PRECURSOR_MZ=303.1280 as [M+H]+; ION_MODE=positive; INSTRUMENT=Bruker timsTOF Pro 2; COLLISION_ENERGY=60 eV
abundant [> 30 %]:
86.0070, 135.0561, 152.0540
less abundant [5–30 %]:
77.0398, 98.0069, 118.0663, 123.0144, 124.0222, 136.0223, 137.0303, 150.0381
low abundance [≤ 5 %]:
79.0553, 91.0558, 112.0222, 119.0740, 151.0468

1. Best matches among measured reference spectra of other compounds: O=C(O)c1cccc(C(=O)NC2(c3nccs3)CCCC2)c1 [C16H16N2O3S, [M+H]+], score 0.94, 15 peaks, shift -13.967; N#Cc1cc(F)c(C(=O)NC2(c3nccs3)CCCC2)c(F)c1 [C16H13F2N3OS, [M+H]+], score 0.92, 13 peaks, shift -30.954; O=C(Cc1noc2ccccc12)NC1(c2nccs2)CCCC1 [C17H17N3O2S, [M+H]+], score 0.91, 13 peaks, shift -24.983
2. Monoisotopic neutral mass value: 302.1201
3. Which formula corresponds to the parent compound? C15H18N4OS
4. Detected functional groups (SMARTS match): amide, pyrazole, thiazole
5. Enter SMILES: O=C(NC1(c2nccs2)CCCC1)c1cc(C2CC2)[nH]n1
